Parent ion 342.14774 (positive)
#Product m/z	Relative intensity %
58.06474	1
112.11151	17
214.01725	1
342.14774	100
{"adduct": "[M+H]+", "formula": "C15H23N3O4S", "fragments": "112.11151 C7H14N+", "smiles": "CCN1CCCC1CNC(=O)c1cc(S(N)(=O)=O)ccc1OC", "name": "Levosulpiride", "instrument": "Orbitrap ID-X", "collision_energy": "NCE 20%"}
